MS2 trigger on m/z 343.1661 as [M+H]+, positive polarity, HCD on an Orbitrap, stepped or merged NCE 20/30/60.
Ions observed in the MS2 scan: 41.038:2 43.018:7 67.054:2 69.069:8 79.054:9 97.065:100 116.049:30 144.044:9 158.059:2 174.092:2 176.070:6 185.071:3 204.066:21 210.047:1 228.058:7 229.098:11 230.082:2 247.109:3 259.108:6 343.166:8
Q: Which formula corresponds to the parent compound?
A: C19H22N2O4
Q: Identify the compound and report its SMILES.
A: Cc1oc(-c2ccccc2)nc1C(=O)N1CCOC2(CCCOC2)C1
